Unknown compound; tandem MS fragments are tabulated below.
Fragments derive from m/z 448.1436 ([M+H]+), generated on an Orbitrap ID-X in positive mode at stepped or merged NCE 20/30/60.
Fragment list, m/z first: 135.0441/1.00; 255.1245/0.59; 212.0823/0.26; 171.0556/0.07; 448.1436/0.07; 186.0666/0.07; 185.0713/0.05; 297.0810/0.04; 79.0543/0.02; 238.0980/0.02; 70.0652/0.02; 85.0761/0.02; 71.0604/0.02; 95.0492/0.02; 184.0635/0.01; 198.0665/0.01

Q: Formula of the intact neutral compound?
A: C23H21N5O3S
Q: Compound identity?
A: Amuvatinib
Q: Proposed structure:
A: c1ccc2c(c1)oc1c(N3CCN(C(=S)NCc4ccc5c(c4)OCO5)CC3)ncnc12
